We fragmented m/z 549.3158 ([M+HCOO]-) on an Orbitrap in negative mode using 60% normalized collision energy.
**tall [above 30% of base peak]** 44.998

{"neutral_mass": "504.3173", "formula": "C24H40N8O4", "name": "dipyridamole", "smiles": "OCCN(CCO)c1nc(N2CCCCC2)c2nc(N(CCO)CCO)nc(N3CCCCC3)c2n1", "main_genus": "Prangos"}
